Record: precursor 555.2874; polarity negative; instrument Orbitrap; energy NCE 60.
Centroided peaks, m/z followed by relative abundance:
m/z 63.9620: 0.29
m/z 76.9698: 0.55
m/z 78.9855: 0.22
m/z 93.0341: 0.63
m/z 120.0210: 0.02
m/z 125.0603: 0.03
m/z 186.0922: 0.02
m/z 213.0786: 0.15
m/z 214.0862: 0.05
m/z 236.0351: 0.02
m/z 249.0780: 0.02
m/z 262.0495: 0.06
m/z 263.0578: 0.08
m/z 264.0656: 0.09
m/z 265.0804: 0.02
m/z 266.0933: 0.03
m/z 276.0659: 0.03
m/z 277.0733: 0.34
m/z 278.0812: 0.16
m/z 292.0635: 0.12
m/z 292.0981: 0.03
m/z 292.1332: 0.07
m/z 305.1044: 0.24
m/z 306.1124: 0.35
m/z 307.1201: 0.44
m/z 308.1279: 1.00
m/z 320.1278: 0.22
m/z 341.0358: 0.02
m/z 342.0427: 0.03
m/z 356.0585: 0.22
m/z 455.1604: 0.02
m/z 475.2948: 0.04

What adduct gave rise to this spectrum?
[M-H]-
Candidate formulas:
C33H45ClO5 (-1.6 ppm), C20H44ClF3N6O6 (-2.9 ppm), C30H44F3O4P (+3.1 ppm), C29H46ClF5S (+3.2 ppm), C31H44N2O5S (-4.3 ppm); 142 CHNOPSFCl formulas within 5 ppm
MolecularFormula:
C31H44N2O5S
Write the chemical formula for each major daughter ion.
308.1279 C19H18NO3-, 93.0341 C6H5O-, 76.9698 CHO2S-
Give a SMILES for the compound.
CCCCc1oc2ccc(NS(C)(=O)=O)cc2c1C(=O)c1ccc(OCCCN(CCCC)CCCC)cc1
What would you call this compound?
Dronedarone
